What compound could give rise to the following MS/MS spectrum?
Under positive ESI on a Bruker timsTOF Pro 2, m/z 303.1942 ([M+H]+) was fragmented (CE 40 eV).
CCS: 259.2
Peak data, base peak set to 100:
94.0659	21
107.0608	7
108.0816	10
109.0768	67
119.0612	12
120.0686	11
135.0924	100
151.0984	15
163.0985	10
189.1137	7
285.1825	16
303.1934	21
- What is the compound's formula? C15H22N6O
- Resolved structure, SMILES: CC(O)CNc1cc(N2CCCc3c(cnn3C)C2)ncn1
- Name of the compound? 1-[(6-{1-methyl-1H,4H,5H,6H,7H,8H-pyrazolo[4,3-c]azepin-5-yl}pyrimidin-4-yl)amino]propan-2-ol
